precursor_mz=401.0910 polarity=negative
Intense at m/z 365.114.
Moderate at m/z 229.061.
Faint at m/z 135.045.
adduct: [M+Cl]-
neutral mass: 366.1216
formula: C20H18N2O5
fragments: 365.114 C20H17N2O5-; 229.061 C12H9N2O3-
neutral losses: ClH (hydrogen chloride) to 365.114
class: Organic acids and derivatives > Carboxylic acids and derivatives
smiles: O=C(C=Cc1ccc(O)c(O)c1)NC(Cc1c[nH]c2ccccc12)C(=O)O
name: N-Caffeoyltryptophan
main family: Rubiaceae
instrument: Orbitrap ID-X
collision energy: NCE 15
